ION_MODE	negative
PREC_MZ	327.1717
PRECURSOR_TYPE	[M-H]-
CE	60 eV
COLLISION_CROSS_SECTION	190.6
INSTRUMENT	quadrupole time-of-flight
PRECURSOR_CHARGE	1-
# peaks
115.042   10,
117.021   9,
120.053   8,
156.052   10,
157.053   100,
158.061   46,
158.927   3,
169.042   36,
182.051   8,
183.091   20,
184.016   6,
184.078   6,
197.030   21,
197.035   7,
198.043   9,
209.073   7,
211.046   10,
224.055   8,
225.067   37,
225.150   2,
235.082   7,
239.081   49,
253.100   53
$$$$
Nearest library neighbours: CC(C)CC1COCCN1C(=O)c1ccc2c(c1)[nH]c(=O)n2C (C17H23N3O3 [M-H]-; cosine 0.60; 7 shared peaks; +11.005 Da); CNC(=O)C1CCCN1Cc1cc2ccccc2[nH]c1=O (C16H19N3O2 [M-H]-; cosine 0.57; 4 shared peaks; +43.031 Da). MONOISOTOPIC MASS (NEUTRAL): 328.1787. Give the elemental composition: C19H24N2O3. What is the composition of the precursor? C19H23N2O3-. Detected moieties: amide, phenol, alcohol, benzene ring, pyridine. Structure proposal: CC(C)(CO)C(NC(=O)c1cc2cc(O)ccc2nc1C)C1CC1.
